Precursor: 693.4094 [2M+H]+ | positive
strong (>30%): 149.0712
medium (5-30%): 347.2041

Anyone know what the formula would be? C18H26N4O3. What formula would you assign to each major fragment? 149.0712 C8H9N2O+. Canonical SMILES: CN(C)c1ccc(C(=O)N2CCC(C3CCC(C(N)=O)O3)CC2)cn1. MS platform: Bruker timsTOF Pro 2. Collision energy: 60 eV. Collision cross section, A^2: 245.8.
